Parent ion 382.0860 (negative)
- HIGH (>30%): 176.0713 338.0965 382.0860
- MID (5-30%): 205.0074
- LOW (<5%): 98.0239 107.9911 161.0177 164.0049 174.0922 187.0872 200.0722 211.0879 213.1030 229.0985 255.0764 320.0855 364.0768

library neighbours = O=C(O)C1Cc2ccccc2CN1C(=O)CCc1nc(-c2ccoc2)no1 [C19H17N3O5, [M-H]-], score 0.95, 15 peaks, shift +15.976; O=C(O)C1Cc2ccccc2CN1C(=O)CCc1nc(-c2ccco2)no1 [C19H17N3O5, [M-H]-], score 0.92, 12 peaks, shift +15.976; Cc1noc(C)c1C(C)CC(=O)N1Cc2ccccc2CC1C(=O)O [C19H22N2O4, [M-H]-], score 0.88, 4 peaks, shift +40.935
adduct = [M-H]-
neutral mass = 383.0940
candidate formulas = C19H17N3O4S (-1.8 ppm), C16H18FN3O5S (-4.8 ppm), C16H15F6NO3 (-6.1 ppm); 150 CHNOPSFCl formulas within 10 ppm
formula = C19H17N3O4S
fragments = 338.0965 C18H16N3O2S-, 205.0074 C9H5N2O2S-, 176.0713 C10H10NO2-, 174.0922 C11H12NO-, 164.0049 C7H4N2OS-
neutral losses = CO2 (carbon dioxide) to 338.0965
groups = carboxylic acid; amide; benzene ring; thiophene
smiles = n1oc(CCC(=O)N2Cc3ccccc3CC2C(=O)O)nc1-c1ccsc1
instrument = Bruker timsTOF Pro 2
collision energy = 20 eV
ccs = 208.7
